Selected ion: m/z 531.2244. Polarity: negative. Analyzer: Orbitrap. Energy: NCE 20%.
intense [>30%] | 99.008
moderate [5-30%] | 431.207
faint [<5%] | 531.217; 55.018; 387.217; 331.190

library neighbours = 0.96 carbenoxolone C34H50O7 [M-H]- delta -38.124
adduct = [M-H]-
candidate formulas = C19H30F2N10O6 (-0.2 ppm), C22H35ClF2N8OS (+1.1 ppm), C28H36O10 (+1.6 ppm), C21H37Cl2F3N6O2 (+1.8 ppm), C25H39F2N2O4PS (-3.7 ppm); 182 CHNOPSFCl formulas within 5 ppm
formula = C28H36O10
class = Terpene lactones
smiles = C=C1CCC2C(C)(COC(=O)CCC(=O)O)C(OC(=O)CCC(=O)O)CCC2(C)C1C=CC1=CCOC1=O
name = Dehydroandrographolide succinate
